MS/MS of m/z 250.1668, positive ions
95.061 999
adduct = [M+H]+
candidate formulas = C12H19N5O (+2.3 ppm), C9H20FN5O2 (-2.3 ppm), C10H24N3O2P (-4.4 ppm), C11H23NO5 (+7.6 ppm); 6 CHNOPSFCl formulas within 10 ppm
formula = C12H19N5O
fragments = 95.061 C5H7N2+
groups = pyrazole
smiles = c1(CCC(C)C)nnc(NCc2cnn(C)c2)o1
name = N-[(1-methyl-1H-pyrazol-4-yl)methyl]-5-(3-methylbutyl)-1,3,4-oxadiazol-2-amine
instrument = Bruker timsTOF Pro 2
collision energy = 60 eV
ccs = 164.3
